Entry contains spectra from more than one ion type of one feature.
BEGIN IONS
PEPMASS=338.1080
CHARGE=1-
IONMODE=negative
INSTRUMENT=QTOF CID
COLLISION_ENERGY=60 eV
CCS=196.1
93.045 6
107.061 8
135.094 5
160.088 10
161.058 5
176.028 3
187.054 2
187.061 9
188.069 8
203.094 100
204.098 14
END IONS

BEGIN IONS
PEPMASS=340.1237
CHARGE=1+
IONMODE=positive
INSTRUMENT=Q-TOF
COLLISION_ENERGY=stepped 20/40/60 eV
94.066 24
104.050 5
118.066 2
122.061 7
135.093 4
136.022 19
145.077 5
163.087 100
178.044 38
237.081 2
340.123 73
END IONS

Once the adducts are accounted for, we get 339.1153 from 338.1080 as [M-H]-, 339.1164 from 340.1237 as [M+H]+.
Elemental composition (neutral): C17H17N5OS. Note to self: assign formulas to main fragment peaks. from the [M+H]+ precursor, 178.044 C8H8N3S+; 163.087 C9H11N2O+; 145.077 C9H9N2+; 135.093 C8H11N2+; 104.050 C7H6N+. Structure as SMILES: Cc1ncc(C(=O)Nc2nc(-c3ccccc3)ns2)c(C(C)C)n1.
